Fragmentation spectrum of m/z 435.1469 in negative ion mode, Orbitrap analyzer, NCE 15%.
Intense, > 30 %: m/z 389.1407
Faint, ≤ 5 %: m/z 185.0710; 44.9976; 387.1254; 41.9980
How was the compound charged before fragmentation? [M+HCOO]-. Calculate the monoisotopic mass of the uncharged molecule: 390.1492. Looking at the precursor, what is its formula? C23H20FN4O4-. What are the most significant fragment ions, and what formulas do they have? 389.1407 C22H18FN4O2-. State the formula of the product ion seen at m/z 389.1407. C22H18FN4O2-. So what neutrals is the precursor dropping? CH2O2 (formic acid from the adduct) to 389.1407. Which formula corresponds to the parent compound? C22H19FN4O2. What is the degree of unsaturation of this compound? 15. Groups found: amide; benzene ring; indole; pyrimidine; aryl fluoride. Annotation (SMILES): O=C(Cn1cnc(-c2ccc(F)cc2)cc1=O)NCCc1c[nH]c2ccccc12.
